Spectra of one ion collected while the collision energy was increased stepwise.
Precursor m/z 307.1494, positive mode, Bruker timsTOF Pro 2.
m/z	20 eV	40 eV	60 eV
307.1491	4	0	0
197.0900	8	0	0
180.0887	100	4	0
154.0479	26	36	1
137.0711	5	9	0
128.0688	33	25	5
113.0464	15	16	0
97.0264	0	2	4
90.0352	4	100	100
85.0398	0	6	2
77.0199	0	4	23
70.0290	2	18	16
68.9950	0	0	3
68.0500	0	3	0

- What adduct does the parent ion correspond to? [M+H]+
- MS2 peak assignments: 180.0887 C7H10N5O+, 154.0479 C5H7F3NO+, 128.0688 C4H9F3N+, 77.0199 C3H3F2+, 70.0290 C3H4NO+
- Predicted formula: C11H17F3N6O
- Candidate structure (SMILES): CC(NC(=O)N(C)CCC(F)(F)F)c1nnnn1C1CC1
